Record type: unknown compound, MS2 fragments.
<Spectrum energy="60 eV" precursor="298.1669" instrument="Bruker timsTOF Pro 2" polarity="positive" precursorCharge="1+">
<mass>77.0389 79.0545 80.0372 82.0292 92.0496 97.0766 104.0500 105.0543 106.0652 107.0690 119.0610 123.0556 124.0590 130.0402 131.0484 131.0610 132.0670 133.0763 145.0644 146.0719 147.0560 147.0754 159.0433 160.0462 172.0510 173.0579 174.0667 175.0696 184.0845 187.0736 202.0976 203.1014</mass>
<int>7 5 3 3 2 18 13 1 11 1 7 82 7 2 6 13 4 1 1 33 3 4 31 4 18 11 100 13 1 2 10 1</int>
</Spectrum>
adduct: [M+H]+
precursor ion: C16H20N5O+
diagnostic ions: 77.0389 = phenyl
formula: C16H19N5O
smiles: CCn1c(NC(=O)c2cc(C)nn2C)nc2cc(C)ccc21
